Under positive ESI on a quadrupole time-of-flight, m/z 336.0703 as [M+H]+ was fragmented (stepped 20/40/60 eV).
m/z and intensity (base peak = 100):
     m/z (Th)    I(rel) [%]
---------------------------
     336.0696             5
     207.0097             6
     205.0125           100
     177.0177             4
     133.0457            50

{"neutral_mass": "335.0628", "formula": "C16H14FNO4S", "rdbe": "10", "smiles": "c1cc(C(=O)N2CCOC(C(=O)O)C2)sc1-c1ccc(F)cc1"}
